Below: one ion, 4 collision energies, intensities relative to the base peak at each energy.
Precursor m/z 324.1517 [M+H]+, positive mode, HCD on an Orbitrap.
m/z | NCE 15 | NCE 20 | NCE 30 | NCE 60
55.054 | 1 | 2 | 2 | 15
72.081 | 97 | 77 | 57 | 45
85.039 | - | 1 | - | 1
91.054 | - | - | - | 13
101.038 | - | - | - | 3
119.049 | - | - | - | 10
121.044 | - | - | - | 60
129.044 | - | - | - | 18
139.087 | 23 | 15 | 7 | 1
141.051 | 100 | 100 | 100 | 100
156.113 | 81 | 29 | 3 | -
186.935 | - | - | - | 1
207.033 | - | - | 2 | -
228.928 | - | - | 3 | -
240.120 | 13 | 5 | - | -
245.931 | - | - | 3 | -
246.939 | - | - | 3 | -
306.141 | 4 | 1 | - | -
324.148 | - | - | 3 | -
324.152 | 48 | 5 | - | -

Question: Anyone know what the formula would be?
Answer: C16H19F2N3O2
Question: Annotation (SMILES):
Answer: Cc1noc(C(NC(=O)C(C)c2c(F)cccc2F)C(C)C)n1
